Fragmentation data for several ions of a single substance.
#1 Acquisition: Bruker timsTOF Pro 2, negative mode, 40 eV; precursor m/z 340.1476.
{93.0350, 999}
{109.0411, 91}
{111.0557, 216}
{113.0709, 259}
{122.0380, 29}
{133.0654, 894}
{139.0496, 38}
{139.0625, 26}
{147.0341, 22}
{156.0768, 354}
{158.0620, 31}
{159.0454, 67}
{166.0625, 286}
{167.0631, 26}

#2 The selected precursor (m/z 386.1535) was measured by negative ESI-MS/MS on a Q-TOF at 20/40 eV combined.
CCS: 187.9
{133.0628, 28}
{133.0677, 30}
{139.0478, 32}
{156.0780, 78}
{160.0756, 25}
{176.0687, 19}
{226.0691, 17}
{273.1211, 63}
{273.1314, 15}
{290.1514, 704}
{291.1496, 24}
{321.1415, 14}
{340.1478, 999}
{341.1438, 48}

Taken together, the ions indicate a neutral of 341.1549 from 340.1476 as [M-H]-, 341.1553 from 386.1535 as [M+HCOO]-.
FORMULA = C16H21F2N3O3
FRAGMENTS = from the [M+HCOO]- precursor, 340.1478 C16H20F2N3O3-, 290.1514 C15H20N3O3-, 156.0780 C6H10N3O2-
SMILES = CCC(NC(=O)N1CCN(C)C(=O)C1)c1ccccc1OC(F)F
